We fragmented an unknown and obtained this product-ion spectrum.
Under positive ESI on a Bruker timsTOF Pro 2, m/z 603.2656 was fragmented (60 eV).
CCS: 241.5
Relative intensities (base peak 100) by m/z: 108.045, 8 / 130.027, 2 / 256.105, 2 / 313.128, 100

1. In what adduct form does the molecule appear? [2M+Na]+
2. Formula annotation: C14H18N4O3
3. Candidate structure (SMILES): COC1CC(c2nnc(C)o2)N(C(=O)c2cc[nH]c2C)C1
